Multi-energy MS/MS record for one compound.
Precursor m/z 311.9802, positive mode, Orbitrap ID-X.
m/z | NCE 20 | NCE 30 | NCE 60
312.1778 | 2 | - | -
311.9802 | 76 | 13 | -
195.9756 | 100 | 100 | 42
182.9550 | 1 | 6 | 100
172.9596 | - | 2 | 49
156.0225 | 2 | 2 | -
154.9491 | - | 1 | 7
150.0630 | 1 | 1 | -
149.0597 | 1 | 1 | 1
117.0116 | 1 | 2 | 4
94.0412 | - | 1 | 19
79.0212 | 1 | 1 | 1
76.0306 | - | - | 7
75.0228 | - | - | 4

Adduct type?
[M+H]+
Dominant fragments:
195.9756 C8H7BrN+
Which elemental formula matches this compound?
C11H10BrN3OS
2D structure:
CC(=NNC1=NC(=O)CS1)c1ccc(Br)cc1
